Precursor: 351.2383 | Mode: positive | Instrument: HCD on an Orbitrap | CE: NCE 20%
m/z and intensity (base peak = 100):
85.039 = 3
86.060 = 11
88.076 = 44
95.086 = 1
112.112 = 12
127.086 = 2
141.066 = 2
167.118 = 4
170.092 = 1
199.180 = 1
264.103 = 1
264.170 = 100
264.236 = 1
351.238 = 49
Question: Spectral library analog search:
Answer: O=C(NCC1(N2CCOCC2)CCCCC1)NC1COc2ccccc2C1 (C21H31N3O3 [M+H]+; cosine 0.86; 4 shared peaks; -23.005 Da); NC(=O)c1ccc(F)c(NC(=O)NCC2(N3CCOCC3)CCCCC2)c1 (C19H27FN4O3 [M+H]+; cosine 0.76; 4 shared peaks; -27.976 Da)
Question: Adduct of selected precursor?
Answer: [M+H]+
Question: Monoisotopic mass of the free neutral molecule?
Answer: 350.2318
Question: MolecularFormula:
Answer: C18H30N4O3
Question: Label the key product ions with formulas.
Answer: 264.170 C14H22N3O2+, 167.118 C9H15N2O+, 112.112 C7H14N+, 88.076 C4H10NO+, 86.060 C4H8NO+
Question: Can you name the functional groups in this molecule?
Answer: tertiary amine, urea, morpholine
Question: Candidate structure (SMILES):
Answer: CCc1onc(C)c1NC(=O)NCC1(N2CCOCC2)CCCCC1
